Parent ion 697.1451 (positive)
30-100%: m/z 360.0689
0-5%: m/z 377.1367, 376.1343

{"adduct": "[2M+Na]+", "formula": "C16H16FNO4S", "instrument": "Bruker timsTOF Pro 2", "collision_energy": "stepped 20/40/60 eV", "ccs": "251.0"}
